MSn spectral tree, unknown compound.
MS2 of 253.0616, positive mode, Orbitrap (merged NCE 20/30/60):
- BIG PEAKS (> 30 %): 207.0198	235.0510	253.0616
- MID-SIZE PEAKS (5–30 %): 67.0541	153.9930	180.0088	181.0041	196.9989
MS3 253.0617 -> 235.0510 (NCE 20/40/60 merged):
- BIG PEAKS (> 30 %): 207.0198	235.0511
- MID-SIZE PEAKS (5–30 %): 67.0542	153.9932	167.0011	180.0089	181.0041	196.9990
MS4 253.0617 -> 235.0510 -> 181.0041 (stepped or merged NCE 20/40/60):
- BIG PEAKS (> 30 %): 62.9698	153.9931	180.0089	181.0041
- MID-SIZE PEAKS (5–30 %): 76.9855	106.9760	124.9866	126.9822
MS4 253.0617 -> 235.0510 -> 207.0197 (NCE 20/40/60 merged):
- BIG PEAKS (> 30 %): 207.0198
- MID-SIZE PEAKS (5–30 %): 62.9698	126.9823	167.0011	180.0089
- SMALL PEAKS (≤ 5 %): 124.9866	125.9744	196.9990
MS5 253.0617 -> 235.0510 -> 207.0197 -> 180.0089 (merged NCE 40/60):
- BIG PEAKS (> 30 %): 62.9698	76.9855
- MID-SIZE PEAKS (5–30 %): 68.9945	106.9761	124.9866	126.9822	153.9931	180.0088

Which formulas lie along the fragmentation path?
C9H12F3N2OS+ -(H2O)-> C9H10F3N2S+ -(C4H6)-> C5H4F3N2S+
C9H12F3N2OS+ -(H2O)-> C9H10F3N2S+ -(C2H4)-> C7H6F3N2S+ -(CHN)-> C6H5F3NS+
adduct: [M+H]+
formula: C9H11F3N2OS
smiles: OC1CCCN(c2ncc(C(F)(F)F)s2)C1
